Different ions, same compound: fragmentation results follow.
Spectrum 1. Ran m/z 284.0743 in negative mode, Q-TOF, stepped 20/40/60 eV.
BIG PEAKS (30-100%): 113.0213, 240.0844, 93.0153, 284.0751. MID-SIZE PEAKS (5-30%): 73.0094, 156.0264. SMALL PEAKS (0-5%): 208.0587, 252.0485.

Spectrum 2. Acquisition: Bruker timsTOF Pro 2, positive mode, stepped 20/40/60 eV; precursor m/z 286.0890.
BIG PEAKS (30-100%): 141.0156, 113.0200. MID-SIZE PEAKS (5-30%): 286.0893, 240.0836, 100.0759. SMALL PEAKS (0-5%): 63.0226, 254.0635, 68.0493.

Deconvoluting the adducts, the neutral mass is 285.0816 from 284.0743 as [M-H]-; 285.0817 from 286.0890 as [M+H]+.
Write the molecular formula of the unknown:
C13H13F2NO4
Fragmentation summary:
from the [M-H]- precursor, 240.0844 C12H12F2NO2-, 156.0264 C7H4F2NO-, 113.0213 C6H3F2-
Structure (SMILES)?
COC1(C(=O)O)CCN(C(=O)c2cc(F)cc(F)c2)C1
